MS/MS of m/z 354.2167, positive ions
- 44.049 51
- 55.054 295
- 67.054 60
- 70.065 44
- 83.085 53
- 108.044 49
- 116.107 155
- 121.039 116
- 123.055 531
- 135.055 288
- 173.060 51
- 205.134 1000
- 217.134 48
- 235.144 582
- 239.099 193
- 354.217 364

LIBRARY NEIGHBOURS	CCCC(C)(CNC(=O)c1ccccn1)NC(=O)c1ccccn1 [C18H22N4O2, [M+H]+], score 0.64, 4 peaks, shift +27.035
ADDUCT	[M+H]+
CANDIDATE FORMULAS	C13H31N5O4S (-0.7 ppm), C18H31ClF3N (-0.8 ppm), C21H27N3O2 (-2.6 ppm), C14H32N3O5P (+4.1 ppm), C19H26F3N3 (+4.4 ppm); 14 CHNOPSFCl formulas within 5 ppm
FORMULA	C21H27N3O2
FRAGMENTS	235.144 C13H19N2O2+; 205.134 C12H17N2O+; 123.055 C6H7N2O+
SMILES	CCC(CC)(CO)CNc1ncccc1C(=O)N1CCc2ccccc21
INSTRUMENT	Orbitrap ID-X
COLLISION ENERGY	merged NCE 20/30/60
